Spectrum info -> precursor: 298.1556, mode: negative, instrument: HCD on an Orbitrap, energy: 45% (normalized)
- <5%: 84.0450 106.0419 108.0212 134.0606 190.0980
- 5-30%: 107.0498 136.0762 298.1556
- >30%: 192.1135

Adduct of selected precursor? [M-H]-. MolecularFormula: C17H21N3O2. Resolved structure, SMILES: CN(Cc1cccc(O)c1)C(=O)C1CCc2cnn(C)c2C1.
